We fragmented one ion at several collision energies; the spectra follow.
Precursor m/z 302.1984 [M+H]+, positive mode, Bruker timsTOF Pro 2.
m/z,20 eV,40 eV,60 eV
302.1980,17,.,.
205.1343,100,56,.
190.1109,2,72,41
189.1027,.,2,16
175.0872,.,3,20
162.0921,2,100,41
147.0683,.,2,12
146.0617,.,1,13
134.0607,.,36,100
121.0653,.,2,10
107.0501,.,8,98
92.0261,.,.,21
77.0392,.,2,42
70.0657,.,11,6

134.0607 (C8H8NO+) becomes the base peak at high energy, while 205.1343 (C12H17N2O+) holds that role at low energy.
{"formula": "C16H23N5O", "smiles": "COc1cccc(N2CCN(Cc3nnc(C)n3C)CC2)c1", "name": "1-[(4,5-dimethyl-4H-1,2,4-triazol-3-yl)methyl]-4-(3-methoxyphenyl)piperazine"}
